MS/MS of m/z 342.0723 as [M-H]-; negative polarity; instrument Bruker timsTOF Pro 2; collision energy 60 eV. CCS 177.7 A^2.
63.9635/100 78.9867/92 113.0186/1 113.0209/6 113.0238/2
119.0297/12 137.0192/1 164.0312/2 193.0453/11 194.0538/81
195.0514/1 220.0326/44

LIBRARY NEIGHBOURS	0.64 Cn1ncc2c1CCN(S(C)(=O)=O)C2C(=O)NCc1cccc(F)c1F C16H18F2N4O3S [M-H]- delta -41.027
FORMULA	C14H15F2N3O3S
GROUPS	amide; sulfone; benzene ring; pyrazole; aryl fluoride
SMILES	CS(=O)(=O)CCCC(=O)Nc1cc(-c2cccc(F)c2F)n[nH]1
